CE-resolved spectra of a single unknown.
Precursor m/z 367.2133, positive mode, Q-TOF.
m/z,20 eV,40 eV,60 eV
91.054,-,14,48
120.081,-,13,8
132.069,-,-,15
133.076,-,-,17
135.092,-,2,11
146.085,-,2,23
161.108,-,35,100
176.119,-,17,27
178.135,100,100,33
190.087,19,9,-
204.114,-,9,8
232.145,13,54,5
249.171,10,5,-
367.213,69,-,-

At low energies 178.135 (C10H16N3+) dominates the spectrum; 161.108 (C10H13N2+) does so at high energies.
- Anyone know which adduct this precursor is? [M+H]+
- Peak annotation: 249.171 C13H21N4O+; 232.145 C13H18N3O+; 190.087 C11H12NO2+; 178.135 C10H16N3+; 176.119 C10H14N3+; 161.108 C10H13N2+; 146.085 C9H10N2+; 135.092 C8H11N2+
- Which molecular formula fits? C21H26N4O2
- Putative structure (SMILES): Cc1ccnc(C2CCN(C(=O)CCNC(=O)Cc3ccccc3)CC2)n1
- Compound: N-{3-[4-(4-methylpyrimidin-2-yl)piperidin-1-yl]-3-oxopropyl}-2-phenylacetamide
